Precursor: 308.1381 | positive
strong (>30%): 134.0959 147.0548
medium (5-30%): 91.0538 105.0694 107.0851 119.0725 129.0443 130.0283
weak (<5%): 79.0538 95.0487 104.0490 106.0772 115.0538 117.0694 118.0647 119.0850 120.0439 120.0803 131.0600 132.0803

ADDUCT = [M+H]+
NEUTRAL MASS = 307.1321
FORMULA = C18H17N3O2
PRECURSOR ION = C18H18N3O2+
RDBE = 12
SMILES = c1(C)ccc(C)c(NC(=O)Cn2cnc3ccccc3c2=O)c1
INSTRUMENT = Orbitrap ID-X
COLLISION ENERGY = 60% (normalized)
